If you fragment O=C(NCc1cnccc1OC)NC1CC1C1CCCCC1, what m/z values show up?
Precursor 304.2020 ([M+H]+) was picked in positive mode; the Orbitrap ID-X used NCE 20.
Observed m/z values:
{"mzs": [304.202,165.066,139.087,122.060], "intensities": [100,46,8,5], "assignment": ["C17H26N3O2+","C8H9N2O2+","C7H11N2O+","C7H8NO+"]}
